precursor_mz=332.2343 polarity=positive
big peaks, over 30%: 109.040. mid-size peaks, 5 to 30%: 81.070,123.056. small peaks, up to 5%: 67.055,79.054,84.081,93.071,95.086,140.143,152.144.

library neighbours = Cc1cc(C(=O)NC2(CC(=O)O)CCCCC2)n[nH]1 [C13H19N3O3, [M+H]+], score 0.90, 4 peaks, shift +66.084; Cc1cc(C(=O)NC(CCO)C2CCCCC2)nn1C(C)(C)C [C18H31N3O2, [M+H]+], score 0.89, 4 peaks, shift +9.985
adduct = [M+H]+
neutral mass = 331.2260
formula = C19H29N3O2
fragments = 123.056 C6H7N2O+; 109.040 C5H5N2O+; 81.070 C6H9+
smiles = O=C(c1cc(C)nn1C1CCOCC1)N1CCCC2CCCCC21
instrument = Bruker timsTOF Pro 2
collision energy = 60 eV
ccs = 183.8
